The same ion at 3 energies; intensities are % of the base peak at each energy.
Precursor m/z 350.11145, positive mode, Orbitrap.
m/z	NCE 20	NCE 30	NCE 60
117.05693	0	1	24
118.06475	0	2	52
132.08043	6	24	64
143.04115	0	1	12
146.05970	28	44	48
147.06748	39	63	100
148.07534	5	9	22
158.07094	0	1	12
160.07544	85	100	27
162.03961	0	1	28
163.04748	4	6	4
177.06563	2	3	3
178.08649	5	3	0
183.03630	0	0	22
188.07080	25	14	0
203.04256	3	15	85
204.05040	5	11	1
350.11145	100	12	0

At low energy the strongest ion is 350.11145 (C17H15F3N3O2+), but at high energy 147.06748 (C9H9NO+) outgrows it.
Question: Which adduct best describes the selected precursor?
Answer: [M+H]+
Question: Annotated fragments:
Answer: 204.05040 C8H7F3N2O+, 203.04256 C8H6F3N2O+, 188.07080 C11H10NO2+, 183.03630 C8H5F2N2O+, 162.03961 C6H5F3N2+, 160.07544 C10H10NO+, 148.07534 C9H10NO+, 147.06748 C9H9NO+
Question: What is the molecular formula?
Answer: C17H14F3N3O2
Question: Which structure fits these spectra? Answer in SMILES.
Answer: Cn1ccc2c(OCC(=O)Nc3ccc(C(F)(F)F)nc3)cccc21
Question: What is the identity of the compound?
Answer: EiM08-38345
